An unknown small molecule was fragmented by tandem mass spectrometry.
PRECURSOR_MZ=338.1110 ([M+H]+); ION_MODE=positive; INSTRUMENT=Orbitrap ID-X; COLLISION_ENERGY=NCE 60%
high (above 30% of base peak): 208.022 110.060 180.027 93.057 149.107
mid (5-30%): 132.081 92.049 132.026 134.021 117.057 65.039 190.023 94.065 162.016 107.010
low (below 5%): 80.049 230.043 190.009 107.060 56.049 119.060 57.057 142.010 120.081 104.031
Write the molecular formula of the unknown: C16H14F3N3O2. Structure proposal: O=C(c1cc(C(F)(F)F)c[nH]c1=O)N(Cc1ccccn1)C1CC1.
